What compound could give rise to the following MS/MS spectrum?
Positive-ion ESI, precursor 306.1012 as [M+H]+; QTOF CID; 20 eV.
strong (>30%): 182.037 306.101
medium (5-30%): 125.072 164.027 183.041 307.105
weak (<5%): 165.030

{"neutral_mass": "305.0931", "precursor_ion": "C15H17ClN3O2+", "fragments": "182.037 C9H9ClNO+, 164.027 C9H7ClN+, 125.072 C6H9N2O+", "formula": "C15H16ClN3O2", "rdbe": "9", "groups": "amide; aniline nitrogen; benzene ring; pyridine; aryl chloride", "smiles": "CCNc1ccc(Cl)cc1C(=O)Nc1c[nH]c(=O)c(C)c1", "name": "5-chloro-2-(ethylamino)-N-(5-methyl-6-oxo-1,6-dihydropyridin-3-yl)benzamide"}
